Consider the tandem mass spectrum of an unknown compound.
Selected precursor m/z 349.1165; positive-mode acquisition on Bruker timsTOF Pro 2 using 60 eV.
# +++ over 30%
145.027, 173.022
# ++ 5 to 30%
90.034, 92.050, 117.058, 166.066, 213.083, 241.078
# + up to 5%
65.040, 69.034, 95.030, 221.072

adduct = [M+H]+
fragments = 173.022 C8H4F3O+, 145.027 C7H4F3+, 117.058 C8H7N+
formula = C18H15F3N2O2
smiles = O=C(Nc1cccc(NC(=O)C2CC2)c1)c1ccccc1C(F)(F)F
